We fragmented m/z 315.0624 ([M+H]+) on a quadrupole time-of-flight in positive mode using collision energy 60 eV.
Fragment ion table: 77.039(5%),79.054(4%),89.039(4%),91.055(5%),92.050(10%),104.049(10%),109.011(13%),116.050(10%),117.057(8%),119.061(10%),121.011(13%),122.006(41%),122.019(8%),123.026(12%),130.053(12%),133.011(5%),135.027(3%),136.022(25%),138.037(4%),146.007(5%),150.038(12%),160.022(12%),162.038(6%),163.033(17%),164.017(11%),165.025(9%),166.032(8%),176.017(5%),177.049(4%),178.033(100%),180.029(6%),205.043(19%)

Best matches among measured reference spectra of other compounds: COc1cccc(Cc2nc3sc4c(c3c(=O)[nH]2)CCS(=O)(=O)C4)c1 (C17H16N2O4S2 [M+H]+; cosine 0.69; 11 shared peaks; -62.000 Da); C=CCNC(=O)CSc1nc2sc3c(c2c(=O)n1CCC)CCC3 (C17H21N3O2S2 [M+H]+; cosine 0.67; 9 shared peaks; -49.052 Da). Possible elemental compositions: C8H16ClFN6S2 (+0.3 ppm), C16H14N2OS2 (+1.2 ppm), C13H15O7P (-1.3 ppm), C9H15ClF4O5 (+2.3 ppm), C8H11ClN10S (-8.3 ppm); 83 CHNOPSFCl formulas within 10 ppm. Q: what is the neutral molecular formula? C16H14N2OS2. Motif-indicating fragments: 77.039 = phenyl. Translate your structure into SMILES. C1CCc2c1sc1nc(CSc3ccccc3)[nH]c(=O)c21.
